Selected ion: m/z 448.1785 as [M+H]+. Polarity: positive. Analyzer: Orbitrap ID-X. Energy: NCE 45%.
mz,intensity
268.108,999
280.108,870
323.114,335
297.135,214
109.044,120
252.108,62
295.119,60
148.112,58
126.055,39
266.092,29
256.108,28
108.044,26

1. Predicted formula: C24H22FN5O3
2. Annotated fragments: 323.114 C17H15N4O3+, 297.135 C16H17N4O2+, 295.119 C16H15N4O2+, 280.108 C16H14N3O2+, 268.108 C15H14N3O2+, 109.044 C7H6F+
3. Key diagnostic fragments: 109.044 = fluorobenzyl
4. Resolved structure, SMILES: c1ccc(CNC(=O)N2CCc3nc4cc(-c5ccc(OC)cc5)[nH]n4c(=O)c3C2)cc1F
